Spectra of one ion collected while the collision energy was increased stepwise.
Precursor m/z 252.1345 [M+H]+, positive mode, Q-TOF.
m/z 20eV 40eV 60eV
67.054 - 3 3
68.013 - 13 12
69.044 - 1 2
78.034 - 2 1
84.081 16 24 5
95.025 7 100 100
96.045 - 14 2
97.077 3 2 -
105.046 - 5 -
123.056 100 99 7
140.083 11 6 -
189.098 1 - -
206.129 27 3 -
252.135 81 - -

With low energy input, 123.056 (C6H7N2O+) is the prominent product ion; with high energy input, 95.025 (C4H3N2O+) is.
{"formula": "C12H17N3O3", "smiles": "CCn1cc(C(=O)NC2(C(=O)O)CCCC2)cn1"}
